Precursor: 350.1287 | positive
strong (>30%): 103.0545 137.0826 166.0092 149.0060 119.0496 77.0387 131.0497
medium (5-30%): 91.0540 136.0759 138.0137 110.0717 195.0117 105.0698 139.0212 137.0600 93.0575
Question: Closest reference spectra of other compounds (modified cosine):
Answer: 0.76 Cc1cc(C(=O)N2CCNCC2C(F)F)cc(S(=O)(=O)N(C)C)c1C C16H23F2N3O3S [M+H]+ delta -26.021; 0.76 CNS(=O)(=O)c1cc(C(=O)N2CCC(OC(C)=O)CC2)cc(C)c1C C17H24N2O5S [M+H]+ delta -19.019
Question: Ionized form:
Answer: [M+H]+
Question: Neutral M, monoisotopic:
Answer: 349.1209
Question: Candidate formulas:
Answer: C9H18F3N5O6 (+1.4 ppm), C15H19N5O3S (+1.6 ppm), C20H19N3OS (-9.9 ppm); 79 CHNOPSFCl formulas within 10 ppm
Question: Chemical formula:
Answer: C15H19N5O3S
Question: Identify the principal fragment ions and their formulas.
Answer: 149.0060 C8H5OS+; 137.0826 C6H9N4+; 103.0545 C8H7+
Question: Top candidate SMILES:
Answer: Cc1cc(C(=O)N2CCn3c(C)nnc3C2)cc(S(N)(=O)=O)c1C
Question: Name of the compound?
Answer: 2,3-dimethyl-5-{3-methyl-5H,6H,7H,8H-[1,2,4]triazolo[4,3-a]pyrazine-7-carbonyl}benzene-1-sulfonamide
Question: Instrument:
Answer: Bruker timsTOF Pro 2
Question: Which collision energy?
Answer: 60 eV
Question: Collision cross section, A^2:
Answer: 182.6
